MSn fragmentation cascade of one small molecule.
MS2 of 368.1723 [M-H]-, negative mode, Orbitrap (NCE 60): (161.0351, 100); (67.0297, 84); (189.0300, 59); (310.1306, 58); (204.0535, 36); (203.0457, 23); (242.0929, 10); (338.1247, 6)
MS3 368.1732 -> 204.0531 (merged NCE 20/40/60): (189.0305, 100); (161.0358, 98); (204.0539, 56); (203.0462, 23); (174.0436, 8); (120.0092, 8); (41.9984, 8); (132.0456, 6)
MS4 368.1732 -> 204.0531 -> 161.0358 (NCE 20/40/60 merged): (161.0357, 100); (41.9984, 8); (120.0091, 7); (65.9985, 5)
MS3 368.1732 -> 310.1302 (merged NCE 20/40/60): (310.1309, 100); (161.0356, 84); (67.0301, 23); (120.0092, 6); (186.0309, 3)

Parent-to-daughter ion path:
C19H22N5O3- -(C3H6O)-> C16H16N5O2-
Q: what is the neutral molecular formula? C19H23N5O3. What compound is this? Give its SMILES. C1C(n2ccnc2)CCCN1Cc1nc2cc(OC)c(OC)cc2c(=O)[nH]1.
